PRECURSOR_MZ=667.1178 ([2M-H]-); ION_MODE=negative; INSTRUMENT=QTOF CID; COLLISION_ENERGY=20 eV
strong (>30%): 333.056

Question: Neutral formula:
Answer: C15H14N2O5S
